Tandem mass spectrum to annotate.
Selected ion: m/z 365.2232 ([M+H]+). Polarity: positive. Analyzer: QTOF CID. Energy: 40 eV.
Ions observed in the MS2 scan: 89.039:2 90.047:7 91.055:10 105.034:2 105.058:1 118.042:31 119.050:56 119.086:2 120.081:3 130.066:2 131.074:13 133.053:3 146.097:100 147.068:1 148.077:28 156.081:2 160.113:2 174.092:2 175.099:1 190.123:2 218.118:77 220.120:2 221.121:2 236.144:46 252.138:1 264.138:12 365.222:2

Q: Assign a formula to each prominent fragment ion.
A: 264.138 C18H18NO+; 236.144 C17H18N+; 218.118 C13H16NO2+; 148.077 C9H10NO+; 146.097 C10H12N+; 131.074 C9H9N+; 119.050 C8H7O+; 118.042 C8H6O+
Q: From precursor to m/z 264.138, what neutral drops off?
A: C5H11NO
Q: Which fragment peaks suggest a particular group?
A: 91.055 = benzyl/tropylium
Q: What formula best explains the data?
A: C23H28N2O2
Q: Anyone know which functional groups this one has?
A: amide; benzene ring
Q: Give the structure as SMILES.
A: C1Cc2cc(C)c(C)cc2N1C(=O)c1ccc(CN(C)C(=O)C(C)C)cc1
Q: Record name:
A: N-{[4-(5,6-dimethyl-2,3-dihydro-1H-indole-1-carbonyl)phenyl]methyl}-N,2-dimethylpropanamide
